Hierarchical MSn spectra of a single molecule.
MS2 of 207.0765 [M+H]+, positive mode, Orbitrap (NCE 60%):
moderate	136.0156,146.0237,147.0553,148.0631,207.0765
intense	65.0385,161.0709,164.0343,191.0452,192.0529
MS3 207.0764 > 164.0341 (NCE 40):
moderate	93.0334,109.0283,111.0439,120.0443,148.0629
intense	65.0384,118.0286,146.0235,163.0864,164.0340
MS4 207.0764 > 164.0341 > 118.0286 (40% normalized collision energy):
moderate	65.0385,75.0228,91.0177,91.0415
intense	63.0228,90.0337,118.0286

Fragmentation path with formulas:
C10H11N2O3+ -(C2H5N)-> C8H6NO3+ -(CH2O2)-> C7H4NO+
{"formula": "C10H10N2O3", "smiles": "CN(C)c1nc2cc(C(=O)O)ccc2o1"}
